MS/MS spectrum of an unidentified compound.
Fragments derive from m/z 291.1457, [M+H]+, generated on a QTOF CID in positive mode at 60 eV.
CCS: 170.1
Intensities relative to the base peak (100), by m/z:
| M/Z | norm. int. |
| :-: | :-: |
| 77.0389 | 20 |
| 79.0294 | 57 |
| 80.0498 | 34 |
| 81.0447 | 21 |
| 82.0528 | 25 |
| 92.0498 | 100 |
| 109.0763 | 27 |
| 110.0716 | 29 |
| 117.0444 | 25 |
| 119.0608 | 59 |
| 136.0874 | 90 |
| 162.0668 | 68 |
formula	C14H18N4O3
rdbe	8
groups	ester; urea
smiles	O=C(NCCOC(=O)C1CC1)Nc1ccc(C2CC2)nn1
